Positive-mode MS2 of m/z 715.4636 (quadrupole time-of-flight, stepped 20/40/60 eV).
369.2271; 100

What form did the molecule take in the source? [2M+Na]+
Calculate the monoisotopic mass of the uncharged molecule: 346.2369
Give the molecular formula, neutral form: C19H30N4O2
Precursor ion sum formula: C38H60N8NaO4+
MS2 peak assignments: 369.2271 C19H30N4NaO2+
Q: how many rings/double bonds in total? 7
